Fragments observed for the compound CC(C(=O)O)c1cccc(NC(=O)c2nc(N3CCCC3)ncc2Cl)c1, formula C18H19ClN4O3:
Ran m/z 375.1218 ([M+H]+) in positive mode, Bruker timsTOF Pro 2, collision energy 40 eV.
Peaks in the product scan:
Mass | Abund
:-: | :-:
120.0814 | 45
128.0015 | 47
140.0016 | 190
153.0220 | 29
180.0331 | 58
182.0488 | 999
311.1065 | 65
329.1172 | 127
357.1120 | 126
